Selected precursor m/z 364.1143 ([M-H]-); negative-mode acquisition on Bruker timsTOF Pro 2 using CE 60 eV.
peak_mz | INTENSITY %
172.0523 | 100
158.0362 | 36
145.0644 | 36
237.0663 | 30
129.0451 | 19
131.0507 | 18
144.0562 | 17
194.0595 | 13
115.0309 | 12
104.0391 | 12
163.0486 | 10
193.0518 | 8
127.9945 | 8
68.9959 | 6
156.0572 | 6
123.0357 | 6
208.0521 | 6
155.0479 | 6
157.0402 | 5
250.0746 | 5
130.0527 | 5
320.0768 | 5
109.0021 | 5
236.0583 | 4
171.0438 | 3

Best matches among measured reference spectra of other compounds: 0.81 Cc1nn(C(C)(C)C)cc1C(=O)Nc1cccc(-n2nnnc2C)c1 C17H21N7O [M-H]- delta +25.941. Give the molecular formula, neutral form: C15H14F3N7O. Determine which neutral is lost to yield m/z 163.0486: C9H7N5O. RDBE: 11. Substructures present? amide; benzene ring; pyrazole; trifluoromethyl. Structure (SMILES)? Cc1nn(CC(F)(F)F)cc1C(=O)Nc1cccc(-n2nnnc2C)c1.
